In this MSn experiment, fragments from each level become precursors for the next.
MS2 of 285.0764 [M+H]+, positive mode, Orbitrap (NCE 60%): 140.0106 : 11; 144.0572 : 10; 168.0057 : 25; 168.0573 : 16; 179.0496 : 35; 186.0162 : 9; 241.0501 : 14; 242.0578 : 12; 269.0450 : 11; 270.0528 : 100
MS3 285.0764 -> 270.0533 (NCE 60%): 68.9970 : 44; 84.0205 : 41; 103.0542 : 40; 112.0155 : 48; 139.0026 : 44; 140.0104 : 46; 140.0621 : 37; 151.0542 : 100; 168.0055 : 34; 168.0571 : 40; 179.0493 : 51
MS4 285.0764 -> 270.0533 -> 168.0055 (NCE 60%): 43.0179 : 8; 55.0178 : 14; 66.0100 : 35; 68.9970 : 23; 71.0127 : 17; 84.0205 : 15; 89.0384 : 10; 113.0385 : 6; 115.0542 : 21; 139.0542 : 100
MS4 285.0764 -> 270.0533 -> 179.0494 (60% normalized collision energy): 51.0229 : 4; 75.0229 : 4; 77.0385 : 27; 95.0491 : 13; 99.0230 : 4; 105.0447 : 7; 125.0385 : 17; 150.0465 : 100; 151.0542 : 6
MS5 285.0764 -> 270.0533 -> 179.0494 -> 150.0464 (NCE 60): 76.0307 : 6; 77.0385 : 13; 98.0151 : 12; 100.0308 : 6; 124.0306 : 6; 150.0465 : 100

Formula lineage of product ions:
C16H13O5+ -(CH3)-> C15H10O5+
{"formula": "C16H12O5", "class": "Phenylpropanoids and polyketides > Flavonoids > O-methylated flavonoids", "name": "Wogonin", "smiles": "COc1c(O)cc(O)c2c(=O)cc(-c3ccccc3)oc12"}
